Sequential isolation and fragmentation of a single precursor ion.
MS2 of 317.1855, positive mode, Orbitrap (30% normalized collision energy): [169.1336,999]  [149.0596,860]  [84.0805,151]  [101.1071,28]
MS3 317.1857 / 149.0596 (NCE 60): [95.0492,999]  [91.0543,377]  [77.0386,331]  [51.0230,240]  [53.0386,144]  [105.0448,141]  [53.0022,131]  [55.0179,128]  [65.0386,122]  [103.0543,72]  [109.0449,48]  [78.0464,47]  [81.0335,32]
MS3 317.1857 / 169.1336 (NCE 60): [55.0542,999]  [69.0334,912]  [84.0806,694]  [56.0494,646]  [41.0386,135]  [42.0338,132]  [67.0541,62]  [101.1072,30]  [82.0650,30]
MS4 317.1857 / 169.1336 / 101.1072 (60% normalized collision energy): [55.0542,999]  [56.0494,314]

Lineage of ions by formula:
C18H25N2O3+, minus C9H16N2O gives C9H9O2+
C18H25N2O3+, minus C9H8O2 gives C9H17N2O+, minus C4H4O gives C5H13N2+
How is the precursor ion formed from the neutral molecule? [M+H]+. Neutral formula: C18H24N2O3. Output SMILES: N1(C(=O)c2cc(CC)ccc2O)CCC(NC(=O)C2CC2)CC1.
